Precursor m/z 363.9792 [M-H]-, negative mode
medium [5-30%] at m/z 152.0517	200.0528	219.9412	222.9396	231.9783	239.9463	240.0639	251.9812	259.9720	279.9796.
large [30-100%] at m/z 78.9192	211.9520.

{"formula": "C13H11BrF3NO3", "diagnostic_ions": "78.9192 = bromide", "name": "1-({[4-bromo-2-(trifluoromethyl)phenyl]methyl}carbamoyl)cyclopropane-1-carboxylic acid", "smiles": "O=C(O)C1(C(=O)NCc2ccc(Br)cc2C(F)(F)F)CC1", "instrument": "Bruker timsTOF Pro 2", "collision_energy": "40 eV", "ccs": "172.4"}
